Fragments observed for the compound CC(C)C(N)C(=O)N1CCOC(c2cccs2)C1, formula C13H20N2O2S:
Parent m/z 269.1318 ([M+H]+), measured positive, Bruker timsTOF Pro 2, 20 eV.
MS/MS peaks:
1) 269.1327   15
2) 198.0597   9
3) 170.0643   100
4) 152.0537   2
5) 72.0813   17
6) 72.0470   2
